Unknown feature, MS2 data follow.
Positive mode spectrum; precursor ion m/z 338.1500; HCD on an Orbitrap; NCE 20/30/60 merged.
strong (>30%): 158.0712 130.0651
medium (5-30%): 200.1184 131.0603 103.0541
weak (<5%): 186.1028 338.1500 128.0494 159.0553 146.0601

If [M+H]+ is correct, the neutral compound is 338.1500 - 1.0073 = 337.1427 Da.
Considering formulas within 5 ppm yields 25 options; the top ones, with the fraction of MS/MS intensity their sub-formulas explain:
C19H19N3O3 +0.2 ppm, 100%
C12H19N9OS -1.8 ppm, 100%
C14H20ClN7O +2.8 ppm, 100%
Fragment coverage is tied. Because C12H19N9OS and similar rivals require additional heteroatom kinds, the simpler C19H19N3O3 is chosen (+0.2 ppm; RDBE 12).
Product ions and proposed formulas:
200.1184 C12H14N3+, loss of C7H6O3
186.1028 C11H12N3+, loss of C8H8O3
158.0712 C9H8N3+, loss of C10H12O3
Answer: Voxelotor; C19H19N3O3; O=Cc1c(O)cccc1OCc1cccnc1-c1ccnn1C(C)C
Which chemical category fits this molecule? Carbonyl compounds
